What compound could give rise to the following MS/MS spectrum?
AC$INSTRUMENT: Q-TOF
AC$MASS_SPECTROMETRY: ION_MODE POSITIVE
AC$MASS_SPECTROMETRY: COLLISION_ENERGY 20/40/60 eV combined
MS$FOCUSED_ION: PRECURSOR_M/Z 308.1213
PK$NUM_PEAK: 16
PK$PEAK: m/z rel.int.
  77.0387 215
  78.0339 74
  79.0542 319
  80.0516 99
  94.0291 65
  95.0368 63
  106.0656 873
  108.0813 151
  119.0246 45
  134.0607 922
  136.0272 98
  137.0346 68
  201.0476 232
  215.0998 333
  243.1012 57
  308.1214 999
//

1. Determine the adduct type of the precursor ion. [M+H]+
2. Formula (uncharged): C15H15F2N3O2
3. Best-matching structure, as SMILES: O=C(Nc1cccnc1OCC(F)F)c1cccn1C1CC1
